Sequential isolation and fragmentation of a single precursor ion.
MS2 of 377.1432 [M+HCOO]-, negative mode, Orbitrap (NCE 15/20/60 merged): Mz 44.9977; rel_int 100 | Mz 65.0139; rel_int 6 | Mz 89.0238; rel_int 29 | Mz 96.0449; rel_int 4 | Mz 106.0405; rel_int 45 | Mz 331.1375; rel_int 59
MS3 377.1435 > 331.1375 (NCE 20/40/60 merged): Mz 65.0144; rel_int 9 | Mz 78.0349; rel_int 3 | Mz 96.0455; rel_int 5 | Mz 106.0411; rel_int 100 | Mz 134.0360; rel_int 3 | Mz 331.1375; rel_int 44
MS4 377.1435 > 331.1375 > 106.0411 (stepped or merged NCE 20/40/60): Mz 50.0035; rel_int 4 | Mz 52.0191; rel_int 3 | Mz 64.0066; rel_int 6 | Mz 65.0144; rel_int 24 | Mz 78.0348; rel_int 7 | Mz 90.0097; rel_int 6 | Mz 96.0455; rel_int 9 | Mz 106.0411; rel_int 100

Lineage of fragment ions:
C18H19F2N4O3- -(CH2O2)-> C17H17F2N4O- -(C12H13F2NO)-> C5H4N3-
{"formula": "C17H18F2N4O", "smiles": "O=C(C1NCc2[nH]ncc21)N1CCC(c2cccc(F)c2F)CC1"}
